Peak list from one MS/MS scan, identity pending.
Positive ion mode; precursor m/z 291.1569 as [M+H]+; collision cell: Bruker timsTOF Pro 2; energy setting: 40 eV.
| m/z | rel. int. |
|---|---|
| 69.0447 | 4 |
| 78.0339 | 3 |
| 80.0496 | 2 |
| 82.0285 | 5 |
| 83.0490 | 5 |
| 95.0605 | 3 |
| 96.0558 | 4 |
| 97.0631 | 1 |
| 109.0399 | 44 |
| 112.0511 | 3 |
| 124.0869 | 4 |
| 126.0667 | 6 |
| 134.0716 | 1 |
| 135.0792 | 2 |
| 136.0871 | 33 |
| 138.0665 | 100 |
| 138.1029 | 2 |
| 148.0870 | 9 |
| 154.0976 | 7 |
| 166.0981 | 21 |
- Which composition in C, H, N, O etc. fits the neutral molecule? C13H18N6O2
- Output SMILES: COc1ccnc(NCC2CCOC2c2nnc(C)[nH]2)n1
